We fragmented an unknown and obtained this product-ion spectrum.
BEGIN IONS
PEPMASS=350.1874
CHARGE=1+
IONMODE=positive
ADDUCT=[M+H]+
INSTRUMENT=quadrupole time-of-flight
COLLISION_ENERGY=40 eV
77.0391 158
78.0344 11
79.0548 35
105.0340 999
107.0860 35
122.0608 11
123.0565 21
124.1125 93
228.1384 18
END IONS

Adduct [M+H]+ -> M = 350.1874 - 1.0073 = 349.1801 Da
Of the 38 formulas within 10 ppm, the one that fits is C21H23N3O2 (+3.1 ppm, RDBE 12).
Sub-formulas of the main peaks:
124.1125 C8H14N+, loss of C13H10N2O2
107.0860 C8H11+, loss of C13H13N3O2
105.0340 C7H5O+, loss of C14H19N3O; benzoyl
79.0548 C6H7+, loss of C15H17N3O2
77.0391 C6H5+, loss of C15H19N3O2; phenyl
Verdict: c1ccccc1C(=O)N1CCCC2(NC(=O)c3cccnc3)CCCC12 (formula C21H23N3O2).
